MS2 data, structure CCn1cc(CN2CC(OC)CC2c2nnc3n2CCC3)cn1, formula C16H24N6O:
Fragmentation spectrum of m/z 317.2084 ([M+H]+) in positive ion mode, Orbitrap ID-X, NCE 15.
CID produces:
# tall (over 30%)
208.1446
# medium (5 to 30%)
109.0760, 218.1403, 317.2086
# short (up to 5%)
110.0712
